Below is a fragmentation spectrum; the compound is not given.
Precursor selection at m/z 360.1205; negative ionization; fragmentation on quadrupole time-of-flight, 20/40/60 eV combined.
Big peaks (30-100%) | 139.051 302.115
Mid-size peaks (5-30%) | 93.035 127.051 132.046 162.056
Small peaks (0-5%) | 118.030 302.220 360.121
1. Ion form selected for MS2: [M-H]-
2. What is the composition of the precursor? C17H18N3O6-
3. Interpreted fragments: 302.115 C15H16N3O4-; 162.056 C9H8NO2-; 139.051 C6H7N2O2-; 132.046 C8H6NO-; 93.035 C6H5O-
4. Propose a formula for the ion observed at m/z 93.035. C6H5O-
5. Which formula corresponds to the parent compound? C17H19N3O6
6. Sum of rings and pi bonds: 10
7. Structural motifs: carboxylic acid, amide, imide, urea, benzene ring, piperazine
8. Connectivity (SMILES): CCN1C(=O)C2CN(C(=O)c3ccc(OCC(=O)O)cc3)CCN2C1=O
9. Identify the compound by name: 2-(4-{2-ethyl-1,3-dioxo-octahydroimidazo[1,5-a]pyrazine-7-carbonyl}phenoxy)acetic acid
